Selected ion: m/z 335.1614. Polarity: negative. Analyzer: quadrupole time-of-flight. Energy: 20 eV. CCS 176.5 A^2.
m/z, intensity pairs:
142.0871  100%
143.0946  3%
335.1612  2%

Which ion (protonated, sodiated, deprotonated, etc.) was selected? [M-H]-. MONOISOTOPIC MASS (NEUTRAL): 336.1685. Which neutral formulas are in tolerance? C17H24N2O5 (+0.5 ppm), C18H20N6O (-3.5 ppm), C17H27ClF2O2 (+5.7 ppm); 41 CHNOPSFCl formulas within 10 ppm. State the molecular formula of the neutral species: C17H24N2O5. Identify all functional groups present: carboxylic acid, methoxy, urea, benzene ring, piperidine. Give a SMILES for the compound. COc1ccc(OCCNC(=O)N2CCC(C)(C(=O)O)CC2)cc1. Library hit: 1-{[2-(4-methoxyphenoxy)ethyl]carbamoyl}-4-methylpiperidine-4-carboxylic acid.
